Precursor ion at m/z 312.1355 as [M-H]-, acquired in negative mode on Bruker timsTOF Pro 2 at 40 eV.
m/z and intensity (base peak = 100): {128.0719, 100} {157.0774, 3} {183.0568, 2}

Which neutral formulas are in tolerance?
C17H19N3O3 (+0.4 ppm), C12H20ClN7O (+3.2 ppm), C10H16FN9O2 (+5.4 ppm), C17H19F4N (-8.3 ppm); 36 CHNOPSFCl formulas within 10 ppm
Assigned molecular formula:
C17H19N3O3
Fragment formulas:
128.0719 C6H10NO2-
Proposed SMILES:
CC1(C(=O)O)CCN(C(=O)Cc2ccc(-n3cccn3)cc2)C1
